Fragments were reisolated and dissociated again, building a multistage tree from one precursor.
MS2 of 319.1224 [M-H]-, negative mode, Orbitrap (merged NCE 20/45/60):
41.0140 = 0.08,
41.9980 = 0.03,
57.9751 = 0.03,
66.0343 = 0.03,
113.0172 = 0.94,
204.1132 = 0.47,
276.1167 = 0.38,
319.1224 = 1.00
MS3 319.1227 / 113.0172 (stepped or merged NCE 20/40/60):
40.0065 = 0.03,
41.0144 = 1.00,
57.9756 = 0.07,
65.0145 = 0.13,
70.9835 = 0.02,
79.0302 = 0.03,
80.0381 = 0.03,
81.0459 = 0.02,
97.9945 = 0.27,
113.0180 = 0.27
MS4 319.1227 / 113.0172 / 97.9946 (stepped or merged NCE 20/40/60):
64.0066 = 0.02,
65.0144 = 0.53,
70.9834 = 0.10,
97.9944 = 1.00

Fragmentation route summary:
C15H19N4O2S-, minus C11H14N2O2 gives C4H5N2S-, minus CH3 gives C3H2N2S-
Q: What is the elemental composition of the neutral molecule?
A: C15H20N4O2S
Q: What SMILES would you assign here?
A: n1(C(CC(C)C)C(=O)Nc2nc(CC(N)=O)cs2)cccc1
